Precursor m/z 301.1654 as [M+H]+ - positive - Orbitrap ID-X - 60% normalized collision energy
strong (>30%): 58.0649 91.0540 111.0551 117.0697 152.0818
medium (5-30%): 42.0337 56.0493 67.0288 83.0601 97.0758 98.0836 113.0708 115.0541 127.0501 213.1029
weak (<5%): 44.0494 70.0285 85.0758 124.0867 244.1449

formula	C16H20N4O2
smiles	Cc1nonc1C(=O)N1CCN(C)C(Cc2ccccc2)C1
